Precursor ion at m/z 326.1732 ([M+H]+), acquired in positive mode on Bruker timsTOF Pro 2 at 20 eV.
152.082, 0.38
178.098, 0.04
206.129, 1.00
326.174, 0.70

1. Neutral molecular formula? C16H19N7O
2. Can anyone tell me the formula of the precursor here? C16H20N7O+
3. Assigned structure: c1nc(NC2CCN(c3nccn(CC)c3=O)CC2)cnc1C#N
